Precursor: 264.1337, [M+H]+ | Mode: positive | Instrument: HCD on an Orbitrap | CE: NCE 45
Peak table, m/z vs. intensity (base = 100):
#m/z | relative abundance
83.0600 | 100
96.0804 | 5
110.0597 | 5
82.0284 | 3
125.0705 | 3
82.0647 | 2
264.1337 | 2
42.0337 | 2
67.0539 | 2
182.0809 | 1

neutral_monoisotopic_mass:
263.1270
MolecularFormula:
C13H17N3O3
Substructure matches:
carboxylic acid; lactam; imidazole
Deduced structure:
Cn1cncc1C1C(C(=O)O)CCC(=O)N1C1CC1
